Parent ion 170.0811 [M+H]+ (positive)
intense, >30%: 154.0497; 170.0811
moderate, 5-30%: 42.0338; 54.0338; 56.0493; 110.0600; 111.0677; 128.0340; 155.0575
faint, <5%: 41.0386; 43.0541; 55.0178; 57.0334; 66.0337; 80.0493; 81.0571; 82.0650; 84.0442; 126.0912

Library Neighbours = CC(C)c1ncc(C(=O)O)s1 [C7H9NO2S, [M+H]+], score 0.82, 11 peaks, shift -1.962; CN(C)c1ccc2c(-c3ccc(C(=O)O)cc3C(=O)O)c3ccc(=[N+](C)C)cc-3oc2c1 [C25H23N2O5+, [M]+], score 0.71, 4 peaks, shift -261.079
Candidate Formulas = C8H11NO3 (-0.4 ppm), C6H13F2NS (+0.9 ppm)
Formula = C8H11NO3
Groups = carboxylic acid
Smiles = Cc1nc(C(C)C)oc1C(=O)O
Instrument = Orbitrap ID-X, MSn scans merged into one pseudo-MS2
Collision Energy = stepped or merged NCE 20/40/45/60
